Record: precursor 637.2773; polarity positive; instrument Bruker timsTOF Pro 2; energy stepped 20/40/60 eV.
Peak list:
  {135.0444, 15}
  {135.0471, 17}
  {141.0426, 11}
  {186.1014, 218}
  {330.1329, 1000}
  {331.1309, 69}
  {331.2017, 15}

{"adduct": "[2M+Na]+", "formula": "C17H17N5O", "smiles": "Cc1ccnc(C(NC(=O)Nc2ccc(C#N)cc2)C2CC2)n1"}
